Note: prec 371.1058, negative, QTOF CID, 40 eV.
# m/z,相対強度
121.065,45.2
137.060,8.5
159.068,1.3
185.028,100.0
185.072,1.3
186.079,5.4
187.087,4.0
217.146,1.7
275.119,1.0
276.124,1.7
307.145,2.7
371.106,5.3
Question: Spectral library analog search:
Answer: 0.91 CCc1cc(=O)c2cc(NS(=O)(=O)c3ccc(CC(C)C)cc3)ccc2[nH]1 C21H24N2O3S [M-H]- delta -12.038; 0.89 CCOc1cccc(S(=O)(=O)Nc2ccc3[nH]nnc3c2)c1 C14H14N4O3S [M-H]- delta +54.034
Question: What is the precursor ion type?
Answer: [M-H]-
Question: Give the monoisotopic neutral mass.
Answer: 372.1144
Question: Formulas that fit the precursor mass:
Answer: C19H20N2O4S (-3.5 ppm), C19H26ClFS2 (-4.8 ppm), C11H22Cl2F4N4O (+6.4 ppm); 128 CHNOPSFCl formulas within 10 ppm
Question: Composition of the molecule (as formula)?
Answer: C19H20N2O4S
Question: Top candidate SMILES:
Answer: c12cc(NS(=O)(=O)c3cccc(COC)c3)ccc1[nH]c(CC)cc2=O
